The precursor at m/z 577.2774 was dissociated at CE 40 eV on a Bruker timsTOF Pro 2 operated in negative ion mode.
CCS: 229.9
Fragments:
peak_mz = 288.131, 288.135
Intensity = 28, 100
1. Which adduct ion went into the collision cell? [2M-H]-
2. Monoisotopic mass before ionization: 289.1426
3. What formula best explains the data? C15H19N3O3
4. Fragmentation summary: 288.135 C15H18N3O3-
5. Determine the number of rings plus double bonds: 8
